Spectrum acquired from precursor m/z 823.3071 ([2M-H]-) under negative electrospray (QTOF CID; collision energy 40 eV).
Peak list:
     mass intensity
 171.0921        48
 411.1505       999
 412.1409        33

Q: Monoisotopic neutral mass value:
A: 412.1569
Q: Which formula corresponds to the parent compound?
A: C21H24N4O3S
Q: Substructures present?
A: amide, sulfonamide, benzene ring, pyrazole
Q: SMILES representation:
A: Cc1cccc(-n2ncc(C(=O)Nc3cc(S(=O)(=O)N(C)C)ccc3C)c2C)c1
Q: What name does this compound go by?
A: N-[5-(dimethylsulfamoyl)-2-methylphenyl]-5-methyl-1-(3-methylphenyl)-1H-pyrazole-4-carboxamide
